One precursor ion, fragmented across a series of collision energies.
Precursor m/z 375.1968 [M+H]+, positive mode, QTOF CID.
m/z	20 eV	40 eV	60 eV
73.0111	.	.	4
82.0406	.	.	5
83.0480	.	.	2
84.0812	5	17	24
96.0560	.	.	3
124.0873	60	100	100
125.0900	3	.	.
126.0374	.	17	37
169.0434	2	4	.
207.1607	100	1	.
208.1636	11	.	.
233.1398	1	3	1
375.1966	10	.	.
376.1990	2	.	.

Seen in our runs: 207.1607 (C11H19N4+) tops the low-energy scan, 124.0873 (C6H10N3+) tops the high-energy scan.
What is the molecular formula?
C18H26N6OS
Output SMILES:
Cc1cnc(C(C)NC(=O)N2CCCCC2c2nnc3n2CCCC3)s1
